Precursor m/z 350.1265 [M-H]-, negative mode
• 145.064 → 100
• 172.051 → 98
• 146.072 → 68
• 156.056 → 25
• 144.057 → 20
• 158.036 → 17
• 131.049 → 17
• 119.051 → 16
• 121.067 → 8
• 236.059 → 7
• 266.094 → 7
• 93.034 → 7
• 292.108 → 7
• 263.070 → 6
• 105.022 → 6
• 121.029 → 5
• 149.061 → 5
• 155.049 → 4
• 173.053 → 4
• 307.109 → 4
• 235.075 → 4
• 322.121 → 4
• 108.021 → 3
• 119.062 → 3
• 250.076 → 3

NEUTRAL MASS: 351.1331
FORMULA: C18H17N5O3
FRAGMENTS: 250.076 C13H8N5O-; 149.061 C9H9O2-; 144.057 C8H6N3-; 121.067 C8H9O-; 121.029 C7H5O2-; 119.051 C8H7O-; 93.034 C6H5O-
SMILES: Cc1c(NC(=O)c2ccc3c(c2)OCCCO3)cccc1-n1cnnn1
INSTRUMENT: Bruker timsTOF Pro 2
COLLISION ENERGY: 40 eV
CCS: 189.7
